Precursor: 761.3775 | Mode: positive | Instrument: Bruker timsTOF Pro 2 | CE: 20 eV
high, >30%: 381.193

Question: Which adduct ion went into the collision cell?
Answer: [2M+H]+
Question: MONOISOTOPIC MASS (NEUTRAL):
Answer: 380.1848
Question: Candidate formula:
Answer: C21H24N4O3
